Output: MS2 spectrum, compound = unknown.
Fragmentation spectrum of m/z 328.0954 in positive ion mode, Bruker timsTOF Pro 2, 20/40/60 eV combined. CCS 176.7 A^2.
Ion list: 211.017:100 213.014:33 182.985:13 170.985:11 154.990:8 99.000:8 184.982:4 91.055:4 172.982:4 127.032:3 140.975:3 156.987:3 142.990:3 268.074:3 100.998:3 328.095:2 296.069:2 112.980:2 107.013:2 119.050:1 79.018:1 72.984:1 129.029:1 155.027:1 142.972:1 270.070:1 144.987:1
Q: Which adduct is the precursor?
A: [M+H]+
Q: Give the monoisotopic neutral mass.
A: 327.0874
Q: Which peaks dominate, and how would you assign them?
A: 211.017 C10H8ClO3+, 182.985 C8H4ClO3+, 170.985 C7H4ClO3+, 154.990 C7H4ClO2+, 99.000 C5H4Cl+
Q: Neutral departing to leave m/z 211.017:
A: C5H11NO2
Q: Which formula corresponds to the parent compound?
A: C15H18ClNO5
Q: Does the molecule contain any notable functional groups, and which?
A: ester, amide, methoxy, benzene ring, aryl chloride
Q: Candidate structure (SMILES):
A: COC(=O)C(C)(C)NC(=O)c1cc(Cl)c2c(c1)OCCCO2
Q: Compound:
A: methyl 2-[(9-chloro-3,4-dihydro-2H-1,5-benzodioxepin-7-yl)formamido]-2-methylpropanoate
